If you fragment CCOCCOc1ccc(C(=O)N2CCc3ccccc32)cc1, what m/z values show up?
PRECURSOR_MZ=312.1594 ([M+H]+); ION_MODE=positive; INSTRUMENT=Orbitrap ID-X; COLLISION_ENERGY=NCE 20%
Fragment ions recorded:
121.028 (6), 146.060 (4), 193.086 (65), 312.159 (100)
